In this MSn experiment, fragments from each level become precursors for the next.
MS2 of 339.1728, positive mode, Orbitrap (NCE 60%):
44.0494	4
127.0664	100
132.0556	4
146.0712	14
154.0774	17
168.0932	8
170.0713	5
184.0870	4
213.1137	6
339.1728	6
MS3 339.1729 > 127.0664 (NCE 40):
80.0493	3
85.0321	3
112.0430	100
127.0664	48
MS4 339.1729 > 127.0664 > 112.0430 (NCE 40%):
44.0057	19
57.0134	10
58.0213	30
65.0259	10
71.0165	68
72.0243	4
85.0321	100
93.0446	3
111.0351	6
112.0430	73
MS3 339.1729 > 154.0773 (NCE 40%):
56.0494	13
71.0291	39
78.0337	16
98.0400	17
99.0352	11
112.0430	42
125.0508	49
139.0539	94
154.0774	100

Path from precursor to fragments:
C18H20FN6+ -(C12H12N4)-> C6H8FN2+ -(CH3)-> C5H5FN2+
C18H20FN6+ -(C11H11N3)-> C7H9FN3+
In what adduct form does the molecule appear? [M+H]+. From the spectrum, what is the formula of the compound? C18H19FN6. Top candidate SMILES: CCc1ncnc(N2CC3CN(c4ccc(C#N)nc4)CC3C2)c1F.
